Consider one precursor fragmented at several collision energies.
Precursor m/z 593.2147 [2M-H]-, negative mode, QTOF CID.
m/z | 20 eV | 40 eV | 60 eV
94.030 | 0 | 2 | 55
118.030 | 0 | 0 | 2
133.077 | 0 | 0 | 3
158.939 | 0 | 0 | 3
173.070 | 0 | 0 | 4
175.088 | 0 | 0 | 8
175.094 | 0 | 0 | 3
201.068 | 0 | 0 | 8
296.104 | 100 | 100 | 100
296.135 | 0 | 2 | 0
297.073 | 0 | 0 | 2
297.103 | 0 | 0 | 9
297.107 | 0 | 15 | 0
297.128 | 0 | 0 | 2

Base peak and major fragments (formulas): 296.104 C16H14N3O3-, 94.030 C5H4NO-. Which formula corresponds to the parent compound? C16H15N3O3. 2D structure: O=C(Nc1cccc(N2CCCC2=O)c1)c1ccc(O)nc1.
